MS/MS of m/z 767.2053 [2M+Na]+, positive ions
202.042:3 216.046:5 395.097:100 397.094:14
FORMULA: C18H20N4OS2
RDBE: 11
GROUPS: amide; thioether; benzene ring; thiophene
SMILES: Cc1ccccc1CNC(=O)CSc1nncn1CCc1cccs1
NAME: N-[(2-methylphenyl)methyl]-2-({4-[2-(thiophen-2-yl)ethyl]-4H-1,2,4-triazol-3-yl}sulfanyl)acetamide
INSTRUMENT: Bruker timsTOF Pro 2
COLLISION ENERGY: 20/40/60 eV combined
CCS: 268.0
